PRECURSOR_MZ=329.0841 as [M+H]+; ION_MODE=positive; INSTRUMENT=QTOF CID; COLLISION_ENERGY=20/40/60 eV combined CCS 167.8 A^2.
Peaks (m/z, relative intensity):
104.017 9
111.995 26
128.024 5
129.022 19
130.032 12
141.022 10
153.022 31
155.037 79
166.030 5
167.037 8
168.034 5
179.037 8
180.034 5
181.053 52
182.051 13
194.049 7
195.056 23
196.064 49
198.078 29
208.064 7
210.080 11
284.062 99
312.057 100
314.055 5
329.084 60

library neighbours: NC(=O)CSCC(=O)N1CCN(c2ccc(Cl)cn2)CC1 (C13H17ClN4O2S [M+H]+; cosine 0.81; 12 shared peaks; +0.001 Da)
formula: C13H17ClN4O2S
fragments: 312.057 C13H15ClN3O2S+, 284.062 C12H15ClN3OS+, 198.078 C9H13ClN3+, 196.064 C9H11ClN3+, 181.053 C9H10ClN2+, 155.037 C7H8ClN2+, 153.022 C7H6ClN2+, 111.995 C5H3ClN+
smiles: NC(=O)CSCC(=O)N1CCN(c2cc(Cl)ccn2)CC1
